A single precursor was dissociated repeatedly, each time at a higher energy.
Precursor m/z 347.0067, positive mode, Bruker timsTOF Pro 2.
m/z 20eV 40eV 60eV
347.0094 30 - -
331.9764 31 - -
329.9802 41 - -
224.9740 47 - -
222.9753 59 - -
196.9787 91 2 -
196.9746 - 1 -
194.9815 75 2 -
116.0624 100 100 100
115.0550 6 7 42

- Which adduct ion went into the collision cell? [M+H]+
- Neutral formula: C12H15BrN2O3S
- Structure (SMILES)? NS(=O)(=O)CCNC(=O)C1(c2ccc(Br)cc2)CC1
- Name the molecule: 1-(4-bromophenyl)-N-(2-sulfamoylethyl)cyclopropane-1-carboxamide
